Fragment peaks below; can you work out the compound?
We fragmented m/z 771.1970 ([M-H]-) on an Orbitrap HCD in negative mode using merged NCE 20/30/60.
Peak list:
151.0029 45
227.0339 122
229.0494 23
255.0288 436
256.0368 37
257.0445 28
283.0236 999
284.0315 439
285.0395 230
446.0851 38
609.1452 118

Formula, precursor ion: C33H39O21-. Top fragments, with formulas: 284.0315 C15H8O6-, 283.0236 C15H7O6-, 255.0288 C14H7O5-. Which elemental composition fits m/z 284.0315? C15H8O6-. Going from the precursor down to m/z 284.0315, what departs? C18H31O15. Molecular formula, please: C33H40O21. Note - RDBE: 14. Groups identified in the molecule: phenol; alcohol; glycoside; benzene ring. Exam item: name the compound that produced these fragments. Kaempferol 3-sophoroside-7-glucoside. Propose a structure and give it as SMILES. O=c1c(OC2OC(CO)C(O)C(O)C2OC2OC(CO)C(O)C(O)C2O)c(-c2ccc(O)cc2)oc2cc(OC3OC(CO)C(O)C(O)C3O)cc(O)c12.
